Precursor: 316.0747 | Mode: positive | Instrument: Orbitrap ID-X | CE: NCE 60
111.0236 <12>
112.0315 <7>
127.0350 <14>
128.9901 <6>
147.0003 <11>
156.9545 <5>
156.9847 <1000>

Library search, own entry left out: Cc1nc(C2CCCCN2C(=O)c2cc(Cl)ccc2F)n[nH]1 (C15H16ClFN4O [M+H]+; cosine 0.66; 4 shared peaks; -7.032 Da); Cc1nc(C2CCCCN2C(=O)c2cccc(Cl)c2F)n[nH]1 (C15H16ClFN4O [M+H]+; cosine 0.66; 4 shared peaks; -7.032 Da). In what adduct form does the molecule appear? [M+H]+. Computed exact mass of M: 315.0674. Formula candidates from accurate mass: C14H15ClFNO4 (+0.2 ppm), C15H13N3O3S (-1.1 ppm), C23H9NO (-3.1 ppm), C16H14NO4P (+4.4 ppm); 33 CHNOPSFCl formulas within 5 ppm. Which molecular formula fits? C14H15ClFNO4. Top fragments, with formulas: 156.9847 C7H3ClFO+. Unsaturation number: 7. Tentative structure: COC(=O)C1CC(OC)CN1C(=O)c1ccc(F)cc1Cl.
